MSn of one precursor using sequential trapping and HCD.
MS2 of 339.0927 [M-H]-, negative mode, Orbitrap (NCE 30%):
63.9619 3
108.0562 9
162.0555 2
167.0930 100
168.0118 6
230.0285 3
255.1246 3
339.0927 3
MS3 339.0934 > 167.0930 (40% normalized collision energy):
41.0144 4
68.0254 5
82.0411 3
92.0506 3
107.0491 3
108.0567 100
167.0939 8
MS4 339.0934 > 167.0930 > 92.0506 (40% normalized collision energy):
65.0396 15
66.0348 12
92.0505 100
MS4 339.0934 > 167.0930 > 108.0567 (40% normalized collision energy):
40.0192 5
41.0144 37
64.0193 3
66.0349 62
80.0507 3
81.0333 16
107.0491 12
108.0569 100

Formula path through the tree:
C14H16FN4O3S- -(C7H5FO2S)-> C7H11N4O- -(C2H5NO)-> C5H6N3-
1. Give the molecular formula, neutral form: C14H17FN4O3S
2. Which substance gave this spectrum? 1-(2-fluorophenyl)-N-{[(2R,5S)-5-(1H-1,2,4-triazol-5-yl)oxolan-2-yl]methyl}methanesulfonamide
3. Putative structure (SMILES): O=S(=O)(Cc1ccccc1F)NCC1CCC(c2ncn[nH]2)O1
